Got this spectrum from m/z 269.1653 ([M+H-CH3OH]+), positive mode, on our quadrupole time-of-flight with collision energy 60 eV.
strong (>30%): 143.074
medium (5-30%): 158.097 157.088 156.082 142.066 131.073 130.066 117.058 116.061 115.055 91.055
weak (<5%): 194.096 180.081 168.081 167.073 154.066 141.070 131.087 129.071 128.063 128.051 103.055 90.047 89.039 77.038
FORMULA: C18H24N2O2
FRAGMENTS: 143.074 C10H9N+; 142.066 C10H8N+; 115.055 C9H7+
DIAGNOSTIC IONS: 130.066 = indolylmethyl (quinolinium)
SMILES: COC1(CC(=O)NCCc2c[nH]c3c(C)cccc23)CCC1
